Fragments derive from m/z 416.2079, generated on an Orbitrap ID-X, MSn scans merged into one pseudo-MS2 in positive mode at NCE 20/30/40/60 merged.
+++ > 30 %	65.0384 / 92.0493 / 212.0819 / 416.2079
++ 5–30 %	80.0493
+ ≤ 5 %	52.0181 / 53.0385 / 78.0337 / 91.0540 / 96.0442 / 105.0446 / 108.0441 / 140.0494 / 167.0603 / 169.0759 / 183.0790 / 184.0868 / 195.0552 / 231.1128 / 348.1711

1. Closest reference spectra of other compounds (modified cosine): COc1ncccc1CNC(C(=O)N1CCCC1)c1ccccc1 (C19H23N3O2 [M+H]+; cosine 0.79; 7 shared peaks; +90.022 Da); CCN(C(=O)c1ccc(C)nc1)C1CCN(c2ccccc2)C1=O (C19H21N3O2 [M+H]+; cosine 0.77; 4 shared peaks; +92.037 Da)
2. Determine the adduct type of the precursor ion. [M+H]+
3. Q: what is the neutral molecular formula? C24H25N5O2
4. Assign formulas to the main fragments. 212.0819 C12H10N3O+, 92.0493 C6H6N+, 80.0493 C5H6N+
5. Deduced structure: n1cccc(C(=O)Nc2ccc3c(c2)N(C(C)=O)CC3(C)C)c1NCc1ccncc1
